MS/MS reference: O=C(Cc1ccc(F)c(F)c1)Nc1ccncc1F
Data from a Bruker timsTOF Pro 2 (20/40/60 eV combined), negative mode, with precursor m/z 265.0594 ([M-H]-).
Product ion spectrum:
127.037 999
245.053 680
265.059 416
107.030 141
111.036 88
153.015 80
87.023 65
152.032 63
